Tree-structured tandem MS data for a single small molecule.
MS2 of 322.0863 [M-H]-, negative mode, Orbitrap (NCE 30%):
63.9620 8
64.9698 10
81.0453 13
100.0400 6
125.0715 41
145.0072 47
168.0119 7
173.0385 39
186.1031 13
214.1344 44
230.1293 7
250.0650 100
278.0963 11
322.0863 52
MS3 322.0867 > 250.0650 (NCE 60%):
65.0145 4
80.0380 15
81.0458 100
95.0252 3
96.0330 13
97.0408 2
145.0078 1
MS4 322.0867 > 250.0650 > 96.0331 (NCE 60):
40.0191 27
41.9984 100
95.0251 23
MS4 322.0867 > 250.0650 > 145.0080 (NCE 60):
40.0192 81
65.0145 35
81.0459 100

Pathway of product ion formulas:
C14H16N3O4S- -(C3H4O2)-> C11H12N3O2S- -(C7H7N)-> C4H5N2O2S-
Determine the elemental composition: C14H17N3O4S
Output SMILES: CCn1cc(S(=O)(=O)NCc2ccc(C(=O)O)cc2)nc1C
